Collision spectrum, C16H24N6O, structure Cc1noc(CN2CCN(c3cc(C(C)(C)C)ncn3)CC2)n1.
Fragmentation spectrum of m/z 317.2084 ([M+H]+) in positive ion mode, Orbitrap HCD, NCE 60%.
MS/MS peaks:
[233.177:17]  [204.150:41][C12H18N3+]  [189.126:9][C11H15N3+]  [179.141:6][C10H17N3+]  [178.134:100][C10H16N3+]  [164.118:17][C9H14N3+]  [163.110:21][C9H13N3+]  [152.118:8][C8H14N3+]  [151.122:7]  [148.087:6][C8H10N3+]  [137.106:8][C8H13N2+]  [82.065:12][C5H8N+]
